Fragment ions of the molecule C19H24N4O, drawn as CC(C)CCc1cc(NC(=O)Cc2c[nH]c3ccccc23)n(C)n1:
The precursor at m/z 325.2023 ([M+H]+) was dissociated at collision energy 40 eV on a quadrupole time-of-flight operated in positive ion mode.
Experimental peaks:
- {98.0719, 4} [C4H8N3+]
- {124.0512, 12} [C5H6N3O+]
- {130.0658, 12} [C9H8N+]
- {168.1503, 24} [C9H18N3+]
- {194.1295, 100} [C10H16N3O+]
CCS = 186.1
